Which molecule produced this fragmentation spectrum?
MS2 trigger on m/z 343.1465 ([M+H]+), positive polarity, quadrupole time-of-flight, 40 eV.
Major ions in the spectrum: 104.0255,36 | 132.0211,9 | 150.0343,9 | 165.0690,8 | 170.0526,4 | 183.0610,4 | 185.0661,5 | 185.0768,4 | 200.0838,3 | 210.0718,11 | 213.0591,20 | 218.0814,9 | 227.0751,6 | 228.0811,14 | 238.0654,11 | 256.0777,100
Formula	C19H19FN2O3
Smiles	Cc1c(F)cccc1NC(=O)c1ccc(C(=O)N2CCOCC2)cc1
Name	N-(3-fluoro-2-methylphenyl)-4-(morpholine-4-carbonyl)benzamide
